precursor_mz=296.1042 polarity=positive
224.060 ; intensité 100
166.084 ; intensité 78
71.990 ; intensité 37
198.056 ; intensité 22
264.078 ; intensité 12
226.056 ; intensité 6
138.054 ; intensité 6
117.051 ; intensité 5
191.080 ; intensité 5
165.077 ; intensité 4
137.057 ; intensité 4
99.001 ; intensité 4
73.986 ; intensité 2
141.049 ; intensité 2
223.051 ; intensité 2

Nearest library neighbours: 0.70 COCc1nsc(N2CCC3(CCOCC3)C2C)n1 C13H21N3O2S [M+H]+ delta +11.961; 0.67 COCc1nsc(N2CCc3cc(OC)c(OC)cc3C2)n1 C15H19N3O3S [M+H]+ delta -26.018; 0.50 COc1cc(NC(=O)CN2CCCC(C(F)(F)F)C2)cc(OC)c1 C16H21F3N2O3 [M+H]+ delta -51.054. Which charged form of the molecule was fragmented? [M+H]+. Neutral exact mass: 295.0966. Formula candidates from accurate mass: C11H16F3N3OS (+1.0 ppm), C13H20ClF2NS (-1.3 ppm), C11H13F4N3O2 (+8.6 ppm), C11H22ClN3S2 (+8.7 ppm); 35 CHNOPSFCl formulas within 10 ppm. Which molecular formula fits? C11H16F3N3OS. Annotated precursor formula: C11H17F3N3OS+. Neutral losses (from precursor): CH4O (methanol) to 264.078. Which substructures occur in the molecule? methoxy, piperidine, trifluoromethyl. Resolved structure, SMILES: COCc1nsc(N2CCCC(CC(F)(F)F)C2)n1. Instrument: Bruker timsTOF Pro 2. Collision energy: 40 eV. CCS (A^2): 158.4.
